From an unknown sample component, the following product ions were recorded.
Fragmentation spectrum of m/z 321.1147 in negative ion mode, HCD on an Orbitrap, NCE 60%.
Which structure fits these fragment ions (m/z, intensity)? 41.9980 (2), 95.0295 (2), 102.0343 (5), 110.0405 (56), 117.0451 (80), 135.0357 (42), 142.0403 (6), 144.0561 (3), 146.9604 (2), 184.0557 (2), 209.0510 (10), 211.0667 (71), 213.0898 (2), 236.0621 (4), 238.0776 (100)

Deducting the [M-H]- adduct from the precursor gives 321.1147 + 1.0073 = 322.1220 Da.
Accurate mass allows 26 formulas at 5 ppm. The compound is C18H15FN4O (-3.1 ppm, 13 rings plus double bonds).
What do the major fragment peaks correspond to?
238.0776 C14H9FN3-, loss of C4H5NO
236.0621 C14H7FN3-, loss of C4H7NO
142.0403 C8H4N3-, loss of C10H10FNO
110.0405 C6H5FN-, loss of C12H9N3O
All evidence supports C18H15FN4O with the connectivity n1c(C(=O)NC2CC2)nc2ccccc2c1Nc1ccc(F)cc1.
